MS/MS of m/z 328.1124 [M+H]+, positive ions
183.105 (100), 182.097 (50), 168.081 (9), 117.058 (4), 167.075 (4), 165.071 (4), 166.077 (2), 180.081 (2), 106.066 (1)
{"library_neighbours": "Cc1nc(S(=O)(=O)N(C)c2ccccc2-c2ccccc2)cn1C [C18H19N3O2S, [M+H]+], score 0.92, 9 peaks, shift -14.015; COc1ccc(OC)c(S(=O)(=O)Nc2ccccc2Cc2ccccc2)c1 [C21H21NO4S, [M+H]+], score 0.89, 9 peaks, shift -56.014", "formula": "C17H17N3O2S", "groups": "aniline nitrogen, sulfonamide, benzene ring, imidazole", "smiles": "c1(N(C)S(=O)(=O)c2cn(C)cn2)ccccc1-c1ccccc1", "instrument": "Bruker timsTOF Pro 2", "collision_energy": "40 eV", "ccs": "170.8"}
